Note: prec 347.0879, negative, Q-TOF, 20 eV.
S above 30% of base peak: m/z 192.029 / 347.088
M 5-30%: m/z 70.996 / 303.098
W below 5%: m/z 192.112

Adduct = [M-H]-
Neutral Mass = 348.0944
Formula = C17H17FN2O3S
Fragments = 303.098 C16H16FN2OS-; 192.029 C10H7FNS-
Neutral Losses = CO2 (carbon dioxide) to 303.098
Smiles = Cc1nc(-c2ccc(F)cc2)sc1C(=O)N1CCCC(C(=O)O)C1
